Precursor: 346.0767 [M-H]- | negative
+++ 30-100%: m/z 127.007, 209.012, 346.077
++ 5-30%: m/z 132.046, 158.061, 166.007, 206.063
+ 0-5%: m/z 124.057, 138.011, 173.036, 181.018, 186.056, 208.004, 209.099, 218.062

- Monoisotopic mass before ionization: 347.0837
- Possible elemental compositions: C17H15ClFN3O2 (+0.8 ppm), C16H18N3O2PS (-5.1 ppm), C12H18ClN5O3S (+6.0 ppm), C10H18FNO11 (-6.9 ppm), C15H14ClF4N3 (+7.9 ppm); 81 CHNOPSFCl formulas within 10 ppm
- What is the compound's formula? C17H15ClFN3O2
- Assign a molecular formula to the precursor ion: C17H14ClFN3O2-
- Can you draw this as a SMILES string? c1(NC(=O)C2CC(=O)N(c3ccc(C)cc3F)C2)ccc(Cl)cn1
- Annotated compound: N-(5-chloropyridin-2-yl)-1-(2-fluoro-4-methylphenyl)-5-oxopyrrolidine-3-carboxamide
- Instrument: Bruker timsTOF Pro 2
- Energy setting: stepped 20/40/60 eV
- Collision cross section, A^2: 186.1
